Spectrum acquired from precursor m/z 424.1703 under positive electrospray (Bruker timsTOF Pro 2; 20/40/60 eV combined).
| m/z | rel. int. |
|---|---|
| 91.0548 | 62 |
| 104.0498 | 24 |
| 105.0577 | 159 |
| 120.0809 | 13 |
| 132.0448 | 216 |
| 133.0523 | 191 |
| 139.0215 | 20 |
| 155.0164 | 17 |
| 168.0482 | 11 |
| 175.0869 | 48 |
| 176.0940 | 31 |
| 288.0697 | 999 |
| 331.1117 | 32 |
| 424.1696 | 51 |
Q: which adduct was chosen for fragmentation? [M+H]+
Assigned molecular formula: C23H25N3O3S
Propose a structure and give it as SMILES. C1Cn2cccc2C(C)N1C(=O)c1ccc(N(C)S(=O)(=O)c2ccc(C)cc2)cc1
